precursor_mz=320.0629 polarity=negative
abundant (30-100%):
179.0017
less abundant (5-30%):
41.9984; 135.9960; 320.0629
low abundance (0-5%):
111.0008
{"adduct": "[M-H]-", "neutral_mass": "321.0703", "candidate_formulas": "C15H16ClN3OS (-0.3 ppm), C14H18Cl2FNO2 (+1.0 ppm), C7H11F4N5O5 (+1.7 ppm), C18H9F2N3O (-3.7 ppm); 32 CHNOPSFCl formulas within 5 ppm", "formula": "C15H16ClN3OS", "fragments": "135.9960 C7H3ClN-; 111.0008 C6H4Cl-; 41.9984 CNO-", "smiles": "O=C(Nc1nnc(C2CCCCC2)s1)c1ccc(Cl)cc1", "instrument": "Orbitrap ID-X, MSn scans merged into one pseudo-MS2", "collision_energy": "stepped or merged NCE 20/40/45/60"}
